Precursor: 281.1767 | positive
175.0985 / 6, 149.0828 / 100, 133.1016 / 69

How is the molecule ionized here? [M+H]+
Formula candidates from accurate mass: C14H29FS2 (-0.2 ppm), C14H21FN4O (-1.8 ppm), C17H20N4 (+2.2 ppm), C9H24N6O2S (+4.6 ppm), C13H26ClFN2O (-8.4 ppm); 14 CHNOPSFCl formulas within 10 ppm
Neutral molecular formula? C17H20N4
Product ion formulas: 175.0985 C9H11N4+; 149.0828 C7H9N4+; 133.1016 C10H13+
Please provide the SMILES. c1(C)cc(C)ccc1C(C)N(C)c1nc(C)cc(C#N)n1
Structure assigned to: 2-{[1-(2,4-dimethylphenyl)ethyl](methyl)amino}-6-methylpyrimidine-4-carbonitrile
Instrument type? Bruker timsTOF Pro 2
Collision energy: 20 eV
CCS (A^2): 167.4
